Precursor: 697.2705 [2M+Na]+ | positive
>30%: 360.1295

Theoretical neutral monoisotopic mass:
337.1402
Neutral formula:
C17H18F3N3O
Elemental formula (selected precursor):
C34H36F6N6NaO2+
Which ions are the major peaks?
360.1295 C17H18F3N3NaO+
Instrument:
Bruker timsTOF Pro 2
Energy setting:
stepped 20/40/60 eV
CCS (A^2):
247.6
